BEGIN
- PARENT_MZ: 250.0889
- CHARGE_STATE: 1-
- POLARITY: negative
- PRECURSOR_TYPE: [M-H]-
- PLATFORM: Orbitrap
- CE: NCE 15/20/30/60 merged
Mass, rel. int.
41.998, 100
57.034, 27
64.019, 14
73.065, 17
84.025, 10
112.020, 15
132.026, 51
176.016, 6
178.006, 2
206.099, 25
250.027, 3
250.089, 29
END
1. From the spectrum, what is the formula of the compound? C10H15F2NO4
2. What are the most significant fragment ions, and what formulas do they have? 206.099 C9H14F2NO2-; 132.026 C5H4F2NO-; 73.065 C4H9O-; 57.034 C3H5O-; 41.998 CNO-
3. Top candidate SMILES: CC(C)(C)OC(=O)NCC1C(C(=O)O)C1(F)F
